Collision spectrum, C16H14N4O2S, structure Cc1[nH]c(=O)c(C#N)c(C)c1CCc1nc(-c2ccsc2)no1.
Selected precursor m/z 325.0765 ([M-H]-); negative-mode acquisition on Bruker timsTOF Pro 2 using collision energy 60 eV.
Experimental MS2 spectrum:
-----
(255.040,2)
(188.048,10)
(188.042,9)
(173.072,50) C10H9N2O-
(172.053,21)
(166.014,9)
(160.064,6) C9H8N2O-
(159.056,17) C9H7N2O-
(157.041,8) C9H5N2O-
(145.040,9) C8H5N2O-
(145.027,7)
(144.045,5) C9H6NO-
(133.041,51) C7H5N2O-
(132.060,2)
(123.002,100) C5H3N2S-
(107.990,22)
(90.032,3)
-----
Ion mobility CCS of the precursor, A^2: 197.4
